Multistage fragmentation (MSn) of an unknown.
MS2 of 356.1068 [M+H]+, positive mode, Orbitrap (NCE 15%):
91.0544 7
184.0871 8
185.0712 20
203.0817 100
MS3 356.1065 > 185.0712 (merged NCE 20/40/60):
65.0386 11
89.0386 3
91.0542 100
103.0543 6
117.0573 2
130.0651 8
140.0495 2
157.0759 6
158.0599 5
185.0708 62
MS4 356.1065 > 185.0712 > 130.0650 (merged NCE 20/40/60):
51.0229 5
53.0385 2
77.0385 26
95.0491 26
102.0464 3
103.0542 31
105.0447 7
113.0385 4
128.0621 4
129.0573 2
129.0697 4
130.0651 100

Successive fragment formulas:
C18H18N3O3S+ -(C7H9NO2S)-> C11H9N2O+ -(C2HNO)-> C9H8N+
1. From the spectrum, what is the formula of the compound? C18H17N3O3S
2. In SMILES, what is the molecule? Cc1ccc(S(=O)(=O)NC(=O)c2ccn(Cc3ccccc3)n2)cc1
